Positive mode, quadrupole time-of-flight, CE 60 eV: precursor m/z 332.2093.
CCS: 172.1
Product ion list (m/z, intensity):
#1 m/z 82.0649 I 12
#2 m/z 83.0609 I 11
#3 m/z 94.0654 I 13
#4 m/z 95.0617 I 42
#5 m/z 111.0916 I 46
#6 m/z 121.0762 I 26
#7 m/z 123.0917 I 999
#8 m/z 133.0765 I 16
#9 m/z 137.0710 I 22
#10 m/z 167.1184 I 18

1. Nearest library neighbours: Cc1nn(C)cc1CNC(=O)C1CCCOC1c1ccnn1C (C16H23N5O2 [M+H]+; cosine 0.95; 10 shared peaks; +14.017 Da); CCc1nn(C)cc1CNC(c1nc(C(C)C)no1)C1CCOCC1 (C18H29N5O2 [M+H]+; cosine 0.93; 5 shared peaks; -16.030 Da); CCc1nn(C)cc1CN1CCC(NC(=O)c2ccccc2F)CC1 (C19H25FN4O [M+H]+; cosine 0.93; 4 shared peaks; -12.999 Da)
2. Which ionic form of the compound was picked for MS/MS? [M+H]+
3. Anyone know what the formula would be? C17H25N5O2
4. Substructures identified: amide, pyrazole
5. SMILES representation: Cc1nn(C)c(C)c1CNC(=O)C1CCCOC1c1ccnn1C
6. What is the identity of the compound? (2R,3R)-2-(1-methyl-1H-pyrazol-5-yl)-N-[(1,3,5-trimethyl-1H-pyrazol-4-yl)methyl]oxane-3-carboxamide
